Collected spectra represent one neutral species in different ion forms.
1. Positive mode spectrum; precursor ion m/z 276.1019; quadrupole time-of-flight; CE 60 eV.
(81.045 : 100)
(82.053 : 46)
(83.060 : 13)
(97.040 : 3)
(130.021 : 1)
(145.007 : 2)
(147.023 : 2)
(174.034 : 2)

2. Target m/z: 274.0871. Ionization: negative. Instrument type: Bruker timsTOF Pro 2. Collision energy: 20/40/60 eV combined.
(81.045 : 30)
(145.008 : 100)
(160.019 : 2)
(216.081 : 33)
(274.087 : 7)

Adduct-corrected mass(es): 275.0946 from 276.1019 as [M+H]+, 275.0944 from 274.0871 as [M-H]-.
1. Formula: C10H17N3O4S
2. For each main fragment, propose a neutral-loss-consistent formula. from the [M+H]+ precursor, 83.060 C4H7N2+; 82.053 C4H6N2+; 81.045 C4H5N2+
3. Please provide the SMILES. Cn1nccc1S(=O)(=O)N(CC(=O)O)C(C)CC
